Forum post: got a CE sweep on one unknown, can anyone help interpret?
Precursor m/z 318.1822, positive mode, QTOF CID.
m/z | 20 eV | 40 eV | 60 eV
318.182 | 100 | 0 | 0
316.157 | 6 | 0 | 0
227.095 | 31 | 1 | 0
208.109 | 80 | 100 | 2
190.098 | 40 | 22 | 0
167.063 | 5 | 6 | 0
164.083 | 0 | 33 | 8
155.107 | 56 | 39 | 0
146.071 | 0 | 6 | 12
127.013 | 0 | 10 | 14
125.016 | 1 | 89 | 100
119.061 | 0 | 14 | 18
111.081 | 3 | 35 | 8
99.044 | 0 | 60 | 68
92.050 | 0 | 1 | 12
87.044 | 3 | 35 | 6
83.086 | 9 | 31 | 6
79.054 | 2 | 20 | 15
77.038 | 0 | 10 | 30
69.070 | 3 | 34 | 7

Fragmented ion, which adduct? [M+H]+
Write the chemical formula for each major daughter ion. 208.109 C10H14N3O2+, 190.098 C10H12N3O+, 164.083 C8H10N3O+, 146.071 C8H8N3+, 125.016 C8HN2+, 119.061 C7H7N2+, 111.081 C7H11O+, 92.050 C6H6N+
So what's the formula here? C17H23N3O3
SMILES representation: C=C(C)CC(C)C(=O)Nc1cc(-c2ccoc2C)nn1CCO
